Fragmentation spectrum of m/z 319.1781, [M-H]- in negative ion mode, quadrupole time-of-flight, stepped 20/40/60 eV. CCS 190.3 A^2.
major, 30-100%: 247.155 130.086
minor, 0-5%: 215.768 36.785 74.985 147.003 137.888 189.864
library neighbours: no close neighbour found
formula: C16H24N4O3
name: 3-[N-(propan-2-yl)-1-[1-(pyrazin-2-yl)piperidin-4-yl]formamido]propanoic acid
smiles: CC(C)N(CCC(=O)O)C(=O)C1CCN(c2cnccn2)CC1
